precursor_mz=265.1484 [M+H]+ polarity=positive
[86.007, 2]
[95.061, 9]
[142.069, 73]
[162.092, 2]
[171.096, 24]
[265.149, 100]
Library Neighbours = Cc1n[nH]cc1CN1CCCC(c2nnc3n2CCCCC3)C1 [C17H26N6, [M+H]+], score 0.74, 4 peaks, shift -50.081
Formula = C13H20N4S
Fragments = 171.096 C8H15N2S+, 142.069 C7H12NS+, 95.061 C5H7N2+
Smiles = CC(NCc1cnc(C(C)(C)C)s1)c1cn[nH]c1
Instrument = Bruker timsTOF Pro 2
Collision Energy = 20 eV
Ccs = 160.5
